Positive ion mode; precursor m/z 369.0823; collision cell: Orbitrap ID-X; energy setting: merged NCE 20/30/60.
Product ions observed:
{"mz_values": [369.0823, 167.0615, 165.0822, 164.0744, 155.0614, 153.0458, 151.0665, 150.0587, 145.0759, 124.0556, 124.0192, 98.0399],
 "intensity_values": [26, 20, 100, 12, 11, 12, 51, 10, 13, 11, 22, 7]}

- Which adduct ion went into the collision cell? [M+H]+
- Formula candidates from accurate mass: C15H14F2N4O3S (-1.2 ppm), C11H21N4O4PS2 (+2.3 ppm), C9H20Cl2F2N6OS (-3.9 ppm); 79 CHNOPSFCl formulas within 5 ppm
- What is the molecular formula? C15H14F2N4O3S
- Resolved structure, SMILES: CN1c2ccc(F)cc2N(CCNC(=O)c2ccncc2F)S1(=O)=O
